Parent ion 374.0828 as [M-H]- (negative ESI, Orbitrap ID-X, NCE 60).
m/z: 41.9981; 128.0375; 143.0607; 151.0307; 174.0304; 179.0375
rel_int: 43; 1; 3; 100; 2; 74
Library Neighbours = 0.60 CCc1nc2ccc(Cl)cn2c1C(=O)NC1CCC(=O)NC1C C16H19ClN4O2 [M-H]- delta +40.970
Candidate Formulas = C17H15ClFN5O2 (+0.7 ppm), C16H23FNO2PS2 (+2.4 ppm), C9H22ClN7O3S2 (-3.5 ppm), C14H21ClF3NO3S (+4.8 ppm); 66 CHNOPSFCl formulas within 5 ppm
Formula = C17H15ClFN5O2
Diagnostic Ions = 41.9981 = cyanate
Smiles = c1cc(NC(=O)c2c(CC)nc3ccc(Cl)cn23)cc(NC(N)=O)c1F
